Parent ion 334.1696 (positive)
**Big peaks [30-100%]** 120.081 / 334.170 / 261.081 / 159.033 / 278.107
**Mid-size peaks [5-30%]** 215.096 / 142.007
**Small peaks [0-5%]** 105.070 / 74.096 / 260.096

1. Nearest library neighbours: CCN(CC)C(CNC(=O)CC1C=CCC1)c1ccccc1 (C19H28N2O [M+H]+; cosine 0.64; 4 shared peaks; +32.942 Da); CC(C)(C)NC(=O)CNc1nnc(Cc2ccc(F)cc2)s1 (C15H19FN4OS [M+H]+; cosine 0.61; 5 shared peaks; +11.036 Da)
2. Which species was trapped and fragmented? [M+H]+
3. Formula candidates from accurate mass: C16H23N5OS (0.0 ppm), C8H25ClFN9S (-0.9 ppm), C13H24FN5O2S (-3.5 ppm), C14H28N3O2PS (-5.0 ppm); 18 CHNOPSFCl formulas within 5 ppm
4. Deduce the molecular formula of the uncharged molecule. C16H23N5OS
5. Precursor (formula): C16H24N5OS+
6. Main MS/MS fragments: 261.081 C12H13N4OS+, 159.033 C4H7N4OS+, 120.081 C8H10N+
7. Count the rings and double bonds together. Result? 8
8. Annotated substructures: amide; thioether; benzene ring
9. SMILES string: Cc1ccc(CNn2cnnc2SCC(=O)NC(C)(C)C)cc1
10. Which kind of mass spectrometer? Orbitrap ID-X
11. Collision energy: NCE 20
